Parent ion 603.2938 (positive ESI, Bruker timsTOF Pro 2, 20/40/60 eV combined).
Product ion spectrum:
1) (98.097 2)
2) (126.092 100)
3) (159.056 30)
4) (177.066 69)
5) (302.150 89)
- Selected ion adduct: [2M+H]+
- Neutral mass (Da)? 301.1426
- Which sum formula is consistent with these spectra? C16H19N3O3
- Annotate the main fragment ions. 302.150 C16H20N3O3+, 177.066 C9H9N2O2+, 159.056 C9H7N2O+, 126.092 C7H12NO+
- Connectivity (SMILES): Cn1cnc2cc(C(=O)OCCN3CCCCC3=O)ccc21
- Known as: 2-(2-oxopiperidin-1-yl)ethyl 1-methyl-1H-1,3-benzodiazole-5-carboxylate
